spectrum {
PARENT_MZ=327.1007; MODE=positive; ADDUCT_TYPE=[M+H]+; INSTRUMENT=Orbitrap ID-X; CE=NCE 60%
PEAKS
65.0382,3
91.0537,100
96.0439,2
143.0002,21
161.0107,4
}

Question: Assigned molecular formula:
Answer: C17H15ClN4O
Question: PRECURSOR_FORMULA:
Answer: C17H16ClN4O+
Question: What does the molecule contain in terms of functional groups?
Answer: amide, benzene ring, pyridine, pyrazole, aryl chloride
Question: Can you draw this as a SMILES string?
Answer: Cn1cc(Cl)c(C(=O)N(Cc2ccccc2)c2ccccn2)n1
